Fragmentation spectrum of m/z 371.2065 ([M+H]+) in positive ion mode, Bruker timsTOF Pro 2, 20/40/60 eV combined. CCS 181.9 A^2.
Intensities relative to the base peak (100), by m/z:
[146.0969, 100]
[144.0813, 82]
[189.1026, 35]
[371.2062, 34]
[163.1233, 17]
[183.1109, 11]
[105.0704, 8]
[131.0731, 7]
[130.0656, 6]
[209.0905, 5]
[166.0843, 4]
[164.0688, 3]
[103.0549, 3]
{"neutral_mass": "370.1980", "precursor_ion": "C18H26F3N4O+", "fragments": "209.0905 C8H12F3N2O+; 189.1026 C11H13N2O+; 183.1109 C7H14F3N2+; 163.1233 C10H15N2+; 146.0969 C10H12N+; 144.0813 C10H10N+; 130.0656 C9H8N+; 105.0704 C8H9+", "formula": "C18H25F3N4O", "rdbe": "7", "groups": "tertiary amine, urea, benzene ring, pyrrolidine, trifluoromethyl", "smiles": "CN1Cc2ccccc2C(NC(=O)NCC2CCN(CC(F)(F)F)C2)C1", "name": "1-(2-methyl-1,2,3,4-tetrahydroisoquinolin-4-yl)-3-{[1-(2,2,2-trifluoroethyl)pyrrolidin-3-yl]methyl}urea"}
